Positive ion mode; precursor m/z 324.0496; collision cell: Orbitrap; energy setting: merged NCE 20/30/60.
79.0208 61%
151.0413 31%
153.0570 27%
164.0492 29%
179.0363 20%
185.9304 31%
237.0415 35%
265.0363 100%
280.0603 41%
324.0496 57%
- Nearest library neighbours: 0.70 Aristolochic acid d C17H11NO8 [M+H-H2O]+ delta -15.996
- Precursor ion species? [M+H-H2O]+
- Uncharged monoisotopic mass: 341.0536
- What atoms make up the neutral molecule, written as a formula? C17H11NO7
- What's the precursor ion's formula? C17H10NO6+
- Major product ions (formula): 280.0603 C16H10NO4+; 265.0363 C15H7NO4+; 237.0415 C14H7NO3+
- Which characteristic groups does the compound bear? carboxylic acid, methoxy, nitro, benzene ring
- Structural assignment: COc1cccc2c1cc([N+](=O)[O-])c1c(C(=O)O)cc3c(c12)OCO3
- So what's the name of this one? Aristolochic acid
- Most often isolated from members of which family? Aristolochiaceae
